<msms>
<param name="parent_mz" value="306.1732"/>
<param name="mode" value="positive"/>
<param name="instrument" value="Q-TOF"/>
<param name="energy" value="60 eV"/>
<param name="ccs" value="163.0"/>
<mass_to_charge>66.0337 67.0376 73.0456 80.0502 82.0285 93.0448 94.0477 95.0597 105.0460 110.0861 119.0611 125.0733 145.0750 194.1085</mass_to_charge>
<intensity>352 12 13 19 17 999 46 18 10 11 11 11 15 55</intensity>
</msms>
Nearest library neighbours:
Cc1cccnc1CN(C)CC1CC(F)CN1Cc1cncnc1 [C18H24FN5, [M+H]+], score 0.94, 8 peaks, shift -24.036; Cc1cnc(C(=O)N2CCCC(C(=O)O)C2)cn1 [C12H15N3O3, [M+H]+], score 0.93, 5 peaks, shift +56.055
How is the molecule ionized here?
[M+H]+
Neutral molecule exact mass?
305.1652
Possible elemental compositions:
C15H20FN5O (+2.4 ppm), C13H25FN3O2P (-3.0 ppm), C9H22F3N5O3 (-5.1 ppm), C18H19N5 (+6.2 ppm), C14H24FNO5 (+6.8 ppm); 16 CHNOPSFCl formulas within 10 ppm
Neutral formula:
C15H20FN5O
What's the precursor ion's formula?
C15H21FN5O+
What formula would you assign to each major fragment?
194.1085 C10H13FN3+, 93.0448 C5H5N2+, 66.0337 C4H4N+
Output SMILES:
CN(Cc1ccon1)CC1CC(F)CN1Cc1cncnc1
